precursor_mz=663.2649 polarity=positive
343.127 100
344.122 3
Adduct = [2M+Na]+
Formula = C16H20N2O5
Precursor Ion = C32H40N4NaO10+
Instrument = Bruker timsTOF Pro 2
Collision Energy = stepped 20/40/60 eV
Ccs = 237.9
